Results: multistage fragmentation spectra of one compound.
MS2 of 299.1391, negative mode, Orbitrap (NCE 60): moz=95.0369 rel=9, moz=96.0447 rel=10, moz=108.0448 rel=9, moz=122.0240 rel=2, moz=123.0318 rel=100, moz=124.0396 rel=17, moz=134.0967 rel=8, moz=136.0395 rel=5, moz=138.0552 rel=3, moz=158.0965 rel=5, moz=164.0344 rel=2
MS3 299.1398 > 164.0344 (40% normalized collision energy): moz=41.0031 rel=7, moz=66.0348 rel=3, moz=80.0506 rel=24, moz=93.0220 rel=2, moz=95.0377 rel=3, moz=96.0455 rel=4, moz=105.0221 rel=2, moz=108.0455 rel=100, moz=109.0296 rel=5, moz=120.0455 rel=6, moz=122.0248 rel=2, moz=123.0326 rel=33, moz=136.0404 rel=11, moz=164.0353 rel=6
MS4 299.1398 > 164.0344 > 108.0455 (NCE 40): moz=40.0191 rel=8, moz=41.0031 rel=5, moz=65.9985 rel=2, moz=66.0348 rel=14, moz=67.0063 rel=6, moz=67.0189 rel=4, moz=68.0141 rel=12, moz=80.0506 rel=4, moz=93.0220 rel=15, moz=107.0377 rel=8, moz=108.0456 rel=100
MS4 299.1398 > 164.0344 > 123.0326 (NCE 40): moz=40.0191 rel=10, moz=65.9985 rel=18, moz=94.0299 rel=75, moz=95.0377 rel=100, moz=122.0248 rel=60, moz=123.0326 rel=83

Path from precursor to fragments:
C17H19N2O3- -(C9H13N)-> C8H6NO3- -(C2O2)-> C6H6NO-
C17H19N2O3- -(C9H13N)-> C8H6NO3- -(C2HO)-> C6H5NO2-
Which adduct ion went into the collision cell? [M-H]-. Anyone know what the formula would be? C17H20N2O3. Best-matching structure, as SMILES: Cc1[nH]ccc(=O)c1OCC(=O)Nc1ccc(C(C)C)cc1.
